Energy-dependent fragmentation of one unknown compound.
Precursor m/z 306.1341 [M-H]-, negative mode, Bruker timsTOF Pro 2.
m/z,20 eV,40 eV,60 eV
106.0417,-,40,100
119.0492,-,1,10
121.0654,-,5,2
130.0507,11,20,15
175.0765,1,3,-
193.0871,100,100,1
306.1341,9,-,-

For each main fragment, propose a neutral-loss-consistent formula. 130.0507 C5H8NO3-; 119.0492 C8H7O-; 106.0417 C7H6O-. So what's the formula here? C16H21NO5. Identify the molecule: 4-[4-(4-methoxyphenyl)butanoyl]morpholine-3-carboxylic acid. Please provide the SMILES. COc1ccc(CCCC(=O)N2CCOCC2C(=O)O)cc1.
